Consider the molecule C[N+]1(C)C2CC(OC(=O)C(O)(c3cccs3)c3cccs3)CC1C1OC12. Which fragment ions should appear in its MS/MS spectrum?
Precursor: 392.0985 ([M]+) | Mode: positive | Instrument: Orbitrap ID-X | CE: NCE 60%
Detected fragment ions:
44.049 5
56.049 2
58.065 6
71.073 2
79.054 7
81.033 8
81.070 6
82.065 5
84.080 15
91.054 7
94.065 10
110.990 3
112.075 3
122.096 4
124.112 3
152.107 92
170.117 100
